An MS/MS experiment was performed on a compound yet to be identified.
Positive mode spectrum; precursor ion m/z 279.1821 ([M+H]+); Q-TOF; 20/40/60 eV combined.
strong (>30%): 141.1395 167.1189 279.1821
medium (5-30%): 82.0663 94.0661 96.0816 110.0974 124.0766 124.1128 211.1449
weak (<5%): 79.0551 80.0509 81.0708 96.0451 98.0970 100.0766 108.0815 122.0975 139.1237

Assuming [M+H]+, subtracting the adduct gives 279.1821 - 1.0073 = 278.1748 Da for the neutral.
At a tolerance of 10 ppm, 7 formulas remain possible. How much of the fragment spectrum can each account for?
C14H22N4O2 +2.0 ppm, 97%
C11H23FN4O3 -2.1 ppm, 48%
C9H23ClN8 +5.0 ppm, 48%
Unlike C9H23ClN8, C14H22N4O2 can explain m/z 167.1189, namely as C9H15N2O+.
Preferred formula C14H22N4O2 -- +2.0 ppm, RDBE 6, strongest fragment support.
Fragment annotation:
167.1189 C9H15N2O+, loss of C5H8N2O
141.1395 C8H17N2+, loss of C6H6N2O2
124.1128 C8H14N+, loss of C6H9N3O2
124.0766 C7H10NO+, loss of C7H13N3O
110.0974 C7H12N+, loss of C7H11N3O2
96.0816 C6H10N+, loss of C8H13N3O2
96.0451 C5H6NO+, loss of C9H17N3O
94.0661 C6H8N+, loss of C8H15N3O2
82.0663 C5H8N+, loss of C9H15N3O2
Give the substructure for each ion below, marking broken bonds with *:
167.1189 *C(=O)N1CCC2CCN(C)CC21
141.1395 *N1CCC2CCN(C)CC21
124.1128 *CCC1CCN(C)CC1*
110.0974 *CC1CCN(C)CC1*
Our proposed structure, n1oc(CNC(=O)N2CCC3CCN(C)CC32)cc1C, matches the formula C14H22N4O2.
